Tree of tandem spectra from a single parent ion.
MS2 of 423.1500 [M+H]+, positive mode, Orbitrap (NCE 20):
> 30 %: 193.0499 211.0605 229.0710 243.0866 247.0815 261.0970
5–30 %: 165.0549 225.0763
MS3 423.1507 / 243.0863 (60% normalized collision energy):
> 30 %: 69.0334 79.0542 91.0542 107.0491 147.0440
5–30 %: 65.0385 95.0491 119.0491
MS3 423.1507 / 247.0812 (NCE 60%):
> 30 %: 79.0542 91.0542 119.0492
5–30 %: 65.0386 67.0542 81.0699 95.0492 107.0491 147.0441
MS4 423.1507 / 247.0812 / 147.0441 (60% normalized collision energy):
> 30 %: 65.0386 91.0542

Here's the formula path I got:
C17H27O12+, minus C6H12O6 gives C11H15O6+
C17H27O12+, minus C7H12O5 gives C10H15O7+, minus CH8O5 gives C9H7O2+
{"formula": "C17H26O12", "smiles": "COC(=O)C1=COC(OC2OC(CO)C(O)C(O)C2O)C2C(CO)C(O)C(O)C12"}
